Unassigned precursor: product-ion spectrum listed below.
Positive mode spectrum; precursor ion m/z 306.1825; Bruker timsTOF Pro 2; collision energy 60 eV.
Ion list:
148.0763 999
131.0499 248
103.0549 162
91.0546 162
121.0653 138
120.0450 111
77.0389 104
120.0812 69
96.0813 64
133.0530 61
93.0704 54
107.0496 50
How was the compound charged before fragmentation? [M+H]+. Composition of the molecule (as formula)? C16H23N3O3. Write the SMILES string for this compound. NCC1(O)CCN(C(=O)C2NCCOc3ccccc32)CC1.
